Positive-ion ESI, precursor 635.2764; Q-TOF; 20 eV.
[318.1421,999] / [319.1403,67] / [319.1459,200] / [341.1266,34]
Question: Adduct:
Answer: [2M+H]+
Question: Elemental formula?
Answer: C17H17F2N3O
